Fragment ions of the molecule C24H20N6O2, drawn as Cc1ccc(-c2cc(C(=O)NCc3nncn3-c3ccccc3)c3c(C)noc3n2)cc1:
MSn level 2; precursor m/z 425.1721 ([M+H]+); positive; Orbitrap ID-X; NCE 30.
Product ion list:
above 30% of base peak: 158.0712 [C9H8N3+] / 251.0822 [C15H11N2O2+] | 5-30%: 280.1092 [C16H14N3O2+] / 131.0601 / 394.1318 [C23H16N5O2+] / 223.0872 [C14H11N2O+] / 425.1716 [C24H21N6O2+] / 396.1470 / 146.0712 [C8H8N3+]
